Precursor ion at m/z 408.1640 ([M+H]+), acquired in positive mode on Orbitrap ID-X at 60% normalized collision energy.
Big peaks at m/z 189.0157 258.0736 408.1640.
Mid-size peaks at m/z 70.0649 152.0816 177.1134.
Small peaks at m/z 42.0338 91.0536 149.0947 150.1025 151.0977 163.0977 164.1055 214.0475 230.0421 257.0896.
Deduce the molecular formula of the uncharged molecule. C19H20F3N5O2
Enter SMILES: CC1CN=C2C=C(N3CCN(C(=O)c4cccc(OC(F)(F)F)c4)CC3)N=CN21
What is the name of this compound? 1-{3-METHYL-2H,3H-IMIDAZO[1,2-C]PYRIMIDIN-7-YL}-4-[3-(TRIFLUOROMETHOXY)BENZOYL]PIPERAZINE
